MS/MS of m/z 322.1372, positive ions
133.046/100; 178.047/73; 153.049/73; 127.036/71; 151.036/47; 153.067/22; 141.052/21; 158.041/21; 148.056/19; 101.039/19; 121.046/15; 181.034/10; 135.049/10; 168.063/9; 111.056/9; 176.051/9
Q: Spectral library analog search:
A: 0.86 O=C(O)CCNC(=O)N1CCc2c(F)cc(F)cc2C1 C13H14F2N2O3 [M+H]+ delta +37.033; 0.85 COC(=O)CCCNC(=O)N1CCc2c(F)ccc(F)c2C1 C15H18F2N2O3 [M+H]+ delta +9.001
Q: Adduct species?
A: [M+H]+
Q: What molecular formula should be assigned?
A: C16H17F2N3O2
Q: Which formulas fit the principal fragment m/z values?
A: 181.034 C9H5F2NO+; 178.047 C10H6F2N+; 168.063 C9H8F2N+; 153.067 C7H9N2O2+; 151.036 C9H5F2+; 148.056 C9H7FN+; 141.052 C8H7F2+; 127.036 C7H5F2+
Q: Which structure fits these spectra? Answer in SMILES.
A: C(NC(=O)N1CCc2c(F)ccc(F)c2C1)c1c(C)noc1C
Q: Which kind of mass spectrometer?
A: Bruker timsTOF Pro 2
Q: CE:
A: 60 eV
Q: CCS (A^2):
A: 175.9
